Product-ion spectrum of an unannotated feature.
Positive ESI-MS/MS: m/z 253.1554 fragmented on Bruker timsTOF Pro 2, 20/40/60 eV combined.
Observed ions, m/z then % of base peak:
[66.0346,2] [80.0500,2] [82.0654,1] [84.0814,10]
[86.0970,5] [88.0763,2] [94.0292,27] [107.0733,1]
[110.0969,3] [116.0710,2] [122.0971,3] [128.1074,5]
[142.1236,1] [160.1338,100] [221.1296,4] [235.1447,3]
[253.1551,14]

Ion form [M+H]+; neutral M computed as 253.1554 - 1.0073 = 252.1481.
10 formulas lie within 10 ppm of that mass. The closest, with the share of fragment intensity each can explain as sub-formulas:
C10H21FN2O4 -1.6 ppm, 75%
C13H20N2O3 +2.9 ppm, 100%
C8H21ClN6O +6.3 ppm, 15%
C11H17FN6 -6.9 ppm, 16%
C7H21N6O2P +7.0 ppm, 20%
In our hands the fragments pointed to C13H20N2O3: +2.9 ppm, RDBE 5.
Formulas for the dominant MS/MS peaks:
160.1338 C8H18NO2+, loss of C5H3NO
128.1074 C7H14NO+, loss of C6H7NO2
94.0292 C5H4NO+, loss of C8H17NO2
86.0970 C5H12N+, loss of C8H9NO3
84.0814 C5H10N+, loss of C8H11NO3
Proposed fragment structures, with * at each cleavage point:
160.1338 *N1CC(COC)OC(C)(C)C1
128.1074 *CC1CN(*)CC(C)(C)O1
94.0292 *C(=O)c1ccc[nH]1
It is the C13H20N2O3 compound drawn as c1cc[nH]c1C(=O)N1CC(COC)OC(C)(C)C1.
Remember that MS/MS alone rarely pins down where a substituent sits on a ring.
